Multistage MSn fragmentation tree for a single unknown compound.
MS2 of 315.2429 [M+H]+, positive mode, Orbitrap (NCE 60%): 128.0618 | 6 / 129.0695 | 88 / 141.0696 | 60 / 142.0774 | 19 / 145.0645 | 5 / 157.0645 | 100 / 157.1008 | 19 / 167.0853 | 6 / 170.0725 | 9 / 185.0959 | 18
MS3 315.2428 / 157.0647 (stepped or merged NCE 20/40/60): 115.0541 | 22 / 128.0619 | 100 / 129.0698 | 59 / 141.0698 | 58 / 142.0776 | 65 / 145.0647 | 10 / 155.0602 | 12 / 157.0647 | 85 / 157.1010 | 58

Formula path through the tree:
C20H31N2O+, minus C9H22N2 gives C11H9O+
FORMULA	C20H30N2O
SMILES	CCOc1ccc2ccccc2c1CNCCCN(CC)CC
